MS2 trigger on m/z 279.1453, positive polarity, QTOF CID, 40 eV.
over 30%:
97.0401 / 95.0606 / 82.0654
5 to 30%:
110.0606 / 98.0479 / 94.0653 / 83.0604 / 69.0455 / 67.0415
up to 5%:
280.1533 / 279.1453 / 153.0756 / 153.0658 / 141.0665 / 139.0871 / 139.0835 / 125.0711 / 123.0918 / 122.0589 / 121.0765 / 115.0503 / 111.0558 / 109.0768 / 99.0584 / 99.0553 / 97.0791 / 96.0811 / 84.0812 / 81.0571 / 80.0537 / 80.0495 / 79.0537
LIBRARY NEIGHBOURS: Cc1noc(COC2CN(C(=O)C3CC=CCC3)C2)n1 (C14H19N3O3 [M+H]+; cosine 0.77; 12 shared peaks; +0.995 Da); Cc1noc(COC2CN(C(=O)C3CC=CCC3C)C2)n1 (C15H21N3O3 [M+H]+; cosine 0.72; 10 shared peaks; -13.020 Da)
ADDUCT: [M+H]+
NEUTRAL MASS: 278.1379
FORMULA: C13H18N4O3
FRAGMENTS: 97.0401 C4H5N2O+; 95.0606 C5H7N2+; 82.0654 C5H8N+
SMILES: CCC(C)(C#N)C(=O)N1CC(OCc2nc(C)no2)C1
NAME: 2-methyl-2-{3-[(3-methyl-1,2,4-oxadiazol-5-yl)methoxy]azetidine-1-carbonyl}butanenitrile
